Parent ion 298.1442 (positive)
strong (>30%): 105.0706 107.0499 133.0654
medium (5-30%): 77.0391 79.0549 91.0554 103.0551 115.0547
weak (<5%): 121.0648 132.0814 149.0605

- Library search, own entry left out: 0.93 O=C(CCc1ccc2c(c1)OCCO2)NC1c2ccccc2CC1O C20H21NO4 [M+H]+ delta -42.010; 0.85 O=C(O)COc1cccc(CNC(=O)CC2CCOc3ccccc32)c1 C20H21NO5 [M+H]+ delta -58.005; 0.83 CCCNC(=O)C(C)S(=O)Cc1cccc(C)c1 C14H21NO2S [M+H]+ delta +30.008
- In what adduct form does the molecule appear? [M+H]+
- Exact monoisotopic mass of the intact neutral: 297.1365
- Formulas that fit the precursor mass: C18H19NO3 (+1.4 ppm), C13H22F3NOS (-1.7 ppm), C12H21F2NO5 (-6.2 ppm), C10H24ClN5OS (-7.0 ppm), C13H25F2NS2 (-9.2 ppm); 27 CHNOPSFCl formulas within 10 ppm
- Assigned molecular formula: C18H19NO3
- Peak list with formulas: 133.0654 C9H9O+, 115.0547 C9H7+, 107.0499 C7H7O+, 105.0706 C8H9+, 103.0551 C8H7+, 91.0554 C7H7+, 79.0549 C6H7+, 77.0391 C6H5+
- Canonical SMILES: c1cc(CCC(=O)NC2c3ccccc3CC2O)ccc1O
- Instrument: Bruker timsTOF Pro 2
- Which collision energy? 40 eV
- Collision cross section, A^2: 165.7
